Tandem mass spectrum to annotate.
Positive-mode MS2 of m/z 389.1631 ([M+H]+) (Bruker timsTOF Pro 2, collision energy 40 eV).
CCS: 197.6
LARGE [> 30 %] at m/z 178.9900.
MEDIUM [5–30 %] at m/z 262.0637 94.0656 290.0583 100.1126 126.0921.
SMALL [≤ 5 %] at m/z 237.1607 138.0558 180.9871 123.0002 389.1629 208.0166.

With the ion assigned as [M+H]+, the free molecule has mass 389.1631 - 1.0073 = 388.1558.
Accurate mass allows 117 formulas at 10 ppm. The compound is C21H25ClN2O3 (+1.2 ppm, 10 rings plus double bonds).
How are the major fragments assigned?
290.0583 C15H13ClNO3+, loss of C6H13N
262.0637 C14H13ClNO2+, loss of C7H13NO
178.9900 C9H4ClO2+, loss of C12H22N2O
138.0558 C7H8NO2+, loss of C14H18ClNO
126.0921 C7H12NO+, loss of C14H14ClNO2
100.1126 C6H14N+, loss of C15H12ClNO3
94.0656 C6H8N+, loss of C15H18ClNO3
The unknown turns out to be 1-[1-(5-chloro-1-benzofuran-2-carbonyl)piperidine-4-carbonyl]azepane; its formula is C21H25ClN2O3 and its SMILES is O=C(c1cc2cc(Cl)ccc2o1)N1CCC(C(=O)N2CCCCCC2)CC1.
